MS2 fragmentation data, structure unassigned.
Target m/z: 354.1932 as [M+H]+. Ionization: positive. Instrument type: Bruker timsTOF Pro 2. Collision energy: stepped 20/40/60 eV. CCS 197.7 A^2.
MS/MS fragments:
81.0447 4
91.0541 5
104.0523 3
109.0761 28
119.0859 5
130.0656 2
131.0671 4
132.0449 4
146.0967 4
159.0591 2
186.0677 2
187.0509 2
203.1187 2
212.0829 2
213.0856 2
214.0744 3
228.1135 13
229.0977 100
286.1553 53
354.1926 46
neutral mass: 353.1852
formula: C19H23N5O2
groups: amide; benzene ring; pyrazole
smiles: c1(-n2cc(O)c(C(=O)NCCCn3cccn3)n2)cccc(C(C)C)c1
